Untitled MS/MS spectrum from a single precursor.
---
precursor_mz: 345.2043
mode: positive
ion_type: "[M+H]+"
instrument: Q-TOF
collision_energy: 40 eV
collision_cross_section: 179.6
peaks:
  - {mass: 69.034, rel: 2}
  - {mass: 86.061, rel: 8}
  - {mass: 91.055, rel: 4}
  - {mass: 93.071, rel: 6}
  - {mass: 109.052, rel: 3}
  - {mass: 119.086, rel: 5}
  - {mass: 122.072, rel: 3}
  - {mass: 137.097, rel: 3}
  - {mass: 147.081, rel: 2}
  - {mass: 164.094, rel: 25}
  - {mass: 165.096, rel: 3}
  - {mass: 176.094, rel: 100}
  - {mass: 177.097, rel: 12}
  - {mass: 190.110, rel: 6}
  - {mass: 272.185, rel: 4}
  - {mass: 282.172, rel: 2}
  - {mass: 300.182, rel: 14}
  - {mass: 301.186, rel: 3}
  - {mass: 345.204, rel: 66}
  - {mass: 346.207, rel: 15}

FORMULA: C17H24N6O2
SMILES: Cc1nc2ncnn2c(N2CCC(C3CCC(C(N)=O)O3)CC2)c1C
